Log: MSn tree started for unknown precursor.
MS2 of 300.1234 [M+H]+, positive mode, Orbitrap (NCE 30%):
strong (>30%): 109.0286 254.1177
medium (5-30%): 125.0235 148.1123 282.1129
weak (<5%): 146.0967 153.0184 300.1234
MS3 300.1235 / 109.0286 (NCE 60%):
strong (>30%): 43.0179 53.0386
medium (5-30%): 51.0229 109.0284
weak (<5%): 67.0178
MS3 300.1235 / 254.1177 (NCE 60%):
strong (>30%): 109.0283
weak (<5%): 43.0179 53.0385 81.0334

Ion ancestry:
C17H18NO4+, minus C11H13NO2 gives C6H5O2+
C17H18NO4+, minus CH2O2 gives C16H16NO2+
{"formula": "C17H17NO4", "smiles": "O=C(O)Cc1occc1C(=O)N1CCc2ccccc2CC1"}
